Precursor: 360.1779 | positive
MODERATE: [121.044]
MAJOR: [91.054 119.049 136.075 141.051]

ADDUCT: [M+H-H2O]+
FORMULA: C21H25F2NO3
FRAGMENTS: 141.051 C8H7F2+; 136.075 C8H10NO+; 121.044 C8H6F+; 119.049 C8H7O+; 91.054 C7H7+
DIAGNOSTIC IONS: 91.054 = benzyl/tropylium
RDBE: 9
SMILES: CC(C)Oc1ccc(C(O)CNC(=O)CC(C)c2ccc(F)cc2F)cc1
INSTRUMENT: Orbitrap ID-X
COLLISION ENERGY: NCE 60%
